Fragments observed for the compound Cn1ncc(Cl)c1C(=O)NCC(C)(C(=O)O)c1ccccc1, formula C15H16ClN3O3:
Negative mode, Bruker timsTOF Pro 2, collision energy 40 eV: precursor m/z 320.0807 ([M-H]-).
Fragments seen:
mz	rel_int
115.0063	100
158.0114	53
87.9957	38
72.9725	12
CCS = 171.1
